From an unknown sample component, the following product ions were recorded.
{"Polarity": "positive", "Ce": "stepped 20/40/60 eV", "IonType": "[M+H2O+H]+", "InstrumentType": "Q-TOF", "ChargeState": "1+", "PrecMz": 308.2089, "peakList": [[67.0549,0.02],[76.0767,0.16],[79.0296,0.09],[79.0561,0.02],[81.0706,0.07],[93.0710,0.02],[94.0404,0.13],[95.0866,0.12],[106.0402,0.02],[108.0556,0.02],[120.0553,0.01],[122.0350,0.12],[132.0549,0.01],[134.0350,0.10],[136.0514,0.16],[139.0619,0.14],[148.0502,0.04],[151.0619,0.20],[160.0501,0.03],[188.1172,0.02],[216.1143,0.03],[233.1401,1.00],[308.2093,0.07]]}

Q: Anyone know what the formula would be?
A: C15H23N5O
Q: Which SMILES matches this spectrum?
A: CN(CCO)C1(CNc2nccnc2C#N)CCCCC1
